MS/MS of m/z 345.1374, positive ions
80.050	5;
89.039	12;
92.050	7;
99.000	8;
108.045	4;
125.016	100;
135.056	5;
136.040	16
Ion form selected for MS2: [M+H]+
Elemental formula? C19H21ClN2O2
Detected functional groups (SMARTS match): amide, benzene ring, pyridine, aryl chloride
Propose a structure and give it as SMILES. Cc1cc(=O)c(C(=O)N(Cc2ccccc2Cl)C2CCCC2)c[nH]1
Library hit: N-[(2-chlorophenyl)methyl]-N-cyclopentyl-6-methyl-4-oxo-1,4-dihydropyridine-3-carboxamide
Instrument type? Bruker timsTOF Pro 2
Collision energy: 60 eV
CCS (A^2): 180.9
